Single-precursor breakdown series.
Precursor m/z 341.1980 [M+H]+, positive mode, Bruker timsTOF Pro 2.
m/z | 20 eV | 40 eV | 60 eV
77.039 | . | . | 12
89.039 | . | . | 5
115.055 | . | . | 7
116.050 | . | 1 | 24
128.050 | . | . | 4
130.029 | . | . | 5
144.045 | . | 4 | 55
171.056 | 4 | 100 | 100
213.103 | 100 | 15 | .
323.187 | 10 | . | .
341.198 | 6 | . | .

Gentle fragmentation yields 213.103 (C13H13N2O+) as the main ion, while stronger fragmentation makes 171.056 (C10H7N2O+) the main ion.
{"formula": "C19H24N4O2", "smiles": "CC(C)n1ncc(C(=O)NCC2CCCC(=O)N2)c1-c1ccccc1", "name": "N-{[(2R)-6-oxopiperidin-2-yl]methyl}-5-phenyl-1-(propan-2-yl)-1H-pyrazole-4-carboxamide"}
